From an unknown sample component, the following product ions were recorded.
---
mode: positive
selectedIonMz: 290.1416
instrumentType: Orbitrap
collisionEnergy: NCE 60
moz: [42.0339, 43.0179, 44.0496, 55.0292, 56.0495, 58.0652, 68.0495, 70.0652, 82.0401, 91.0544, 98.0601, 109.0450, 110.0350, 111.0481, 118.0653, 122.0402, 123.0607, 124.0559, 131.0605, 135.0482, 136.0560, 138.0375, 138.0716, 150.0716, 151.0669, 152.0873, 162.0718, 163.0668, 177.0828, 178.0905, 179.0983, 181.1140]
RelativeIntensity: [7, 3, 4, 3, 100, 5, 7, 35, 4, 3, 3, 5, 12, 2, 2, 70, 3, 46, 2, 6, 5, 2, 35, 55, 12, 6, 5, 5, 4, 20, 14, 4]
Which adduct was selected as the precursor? [M+H]+
Neutral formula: C14H16FN5O
Compound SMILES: O=C(Cn1cncn1)N1CCN(c2ccccc2F)CC1
Identify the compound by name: 1-[4-(2-fluorophenyl)piperazin-1-yl]-2-(1H-1,2,4-triazol-1-yl)ethan-1-one
